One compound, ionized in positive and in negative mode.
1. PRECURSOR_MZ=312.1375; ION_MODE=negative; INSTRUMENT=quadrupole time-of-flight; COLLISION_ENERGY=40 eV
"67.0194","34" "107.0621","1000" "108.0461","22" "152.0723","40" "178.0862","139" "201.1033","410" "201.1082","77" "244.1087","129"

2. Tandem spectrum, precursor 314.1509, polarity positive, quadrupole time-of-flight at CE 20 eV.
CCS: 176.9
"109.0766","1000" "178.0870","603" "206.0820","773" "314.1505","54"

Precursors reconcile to 313.1448 from 312.1375 as [M-H]-; 313.1436 from 314.1509 as [M+H]+.
- Give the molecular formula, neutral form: C17H19N3O3
- Assign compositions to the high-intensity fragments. from the [M+H]+ precursor, 206.0820 C11H12NO3+, 178.0870 C10H12NO2+, 109.0766 C6H9N2+
- SMILES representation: Cc1cc(NC(=O)C2CCCCN2C(=O)c2ccco2)ccn1
